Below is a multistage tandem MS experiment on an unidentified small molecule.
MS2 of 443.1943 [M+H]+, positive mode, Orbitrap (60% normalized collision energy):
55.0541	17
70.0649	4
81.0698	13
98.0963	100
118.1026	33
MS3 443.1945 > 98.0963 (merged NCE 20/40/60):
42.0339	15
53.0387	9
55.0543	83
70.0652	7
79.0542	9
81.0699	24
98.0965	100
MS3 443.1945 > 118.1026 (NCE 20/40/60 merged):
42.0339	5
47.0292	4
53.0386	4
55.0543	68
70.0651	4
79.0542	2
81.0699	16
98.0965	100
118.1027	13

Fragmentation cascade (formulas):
C25H26F3N2O2+ -(C19H14F3NO2)-> C6H12N+
C25H26F3N2O2+ -(C19H13F2NO2)-> C6H13FN+
Q: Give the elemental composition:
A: C25H25F3N2O2
Q: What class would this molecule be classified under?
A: Alkaloids and derivatives / Harmala alkaloids
Q: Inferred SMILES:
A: CC1Cc2c([nH]c3ccccc23)C(c2c(F)cc(C=CC(=O)O)cc2F)N1CC(C)(C)F
